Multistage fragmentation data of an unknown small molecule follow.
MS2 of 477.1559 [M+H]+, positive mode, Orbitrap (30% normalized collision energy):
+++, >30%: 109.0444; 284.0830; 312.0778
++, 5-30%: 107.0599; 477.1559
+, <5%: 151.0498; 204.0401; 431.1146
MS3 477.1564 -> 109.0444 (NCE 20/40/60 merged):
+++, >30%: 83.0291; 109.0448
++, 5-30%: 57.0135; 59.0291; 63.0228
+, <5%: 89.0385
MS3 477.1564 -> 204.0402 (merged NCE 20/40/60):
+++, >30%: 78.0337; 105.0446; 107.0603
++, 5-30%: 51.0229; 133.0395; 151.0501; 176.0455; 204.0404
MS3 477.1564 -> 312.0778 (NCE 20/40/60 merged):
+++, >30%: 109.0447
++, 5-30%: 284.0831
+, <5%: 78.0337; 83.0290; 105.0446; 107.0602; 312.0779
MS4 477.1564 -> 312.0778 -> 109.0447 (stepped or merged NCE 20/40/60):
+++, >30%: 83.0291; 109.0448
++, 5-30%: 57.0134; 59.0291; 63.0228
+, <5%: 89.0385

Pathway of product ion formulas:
C25H22FN4O5+ -(C18H16N4O5)-> C7H6F+
C25H22FN4O5+ -(C16H16FNO2)-> C9H6N3O3+
C25H22FN4O5+ -(C9H11NO2)-> C16H11FN3O3+ -(C9H5N3O3)-> C7H6F+
1. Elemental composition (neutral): C25H21FN4O5
2. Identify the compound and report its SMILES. CCOC(=O)c1ccccc1NC(=O)Cn1c(=O)n(Cc2ccc(F)cc2)c(=O)c2ncccc21
